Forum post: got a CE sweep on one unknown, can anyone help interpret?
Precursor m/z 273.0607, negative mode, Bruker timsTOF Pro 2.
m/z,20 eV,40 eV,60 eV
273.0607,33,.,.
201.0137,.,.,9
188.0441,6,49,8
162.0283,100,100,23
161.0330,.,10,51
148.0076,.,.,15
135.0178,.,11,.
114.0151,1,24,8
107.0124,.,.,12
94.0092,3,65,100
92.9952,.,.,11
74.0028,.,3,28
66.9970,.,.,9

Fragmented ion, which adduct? [M-H]-. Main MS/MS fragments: 188.0441 C7H5F3N3-; 162.0283 C5H3F3N3-; 161.0330 C6H4F3N2-; 114.0151 C5H2F2N-. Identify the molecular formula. C10H9F3N4O2. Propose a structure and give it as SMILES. CN1C(=O)CC(Nc2ccc(C(F)(F)F)nn2)C1=O.
